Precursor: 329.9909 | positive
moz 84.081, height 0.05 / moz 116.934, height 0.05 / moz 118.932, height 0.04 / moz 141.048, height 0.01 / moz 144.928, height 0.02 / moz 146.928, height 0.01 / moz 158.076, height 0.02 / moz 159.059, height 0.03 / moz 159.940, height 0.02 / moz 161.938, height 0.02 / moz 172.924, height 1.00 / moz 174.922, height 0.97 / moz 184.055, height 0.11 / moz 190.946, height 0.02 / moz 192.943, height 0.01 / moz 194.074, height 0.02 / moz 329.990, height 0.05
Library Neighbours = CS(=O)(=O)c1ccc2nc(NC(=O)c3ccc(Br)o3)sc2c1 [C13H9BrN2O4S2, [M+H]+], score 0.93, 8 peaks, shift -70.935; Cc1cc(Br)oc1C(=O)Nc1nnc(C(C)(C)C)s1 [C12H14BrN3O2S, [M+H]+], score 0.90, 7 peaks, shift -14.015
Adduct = [M+H]+
Formula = C11H12BrN3O2S
Fragments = 184.055 C7H10N3OS+, 172.924 C5H2BrO2+, 116.934 C3H2Br+
Name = 5-bromo-N-(5-butyl-1,3,4-thiadiazol-2-yl)furan-2-carboxamide
Smiles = CCCCc1nnc(NC(=O)c2ccc(Br)o2)s1
Instrument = Bruker timsTOF Pro 2
Collision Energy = 40 eV
Ccs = 167.2
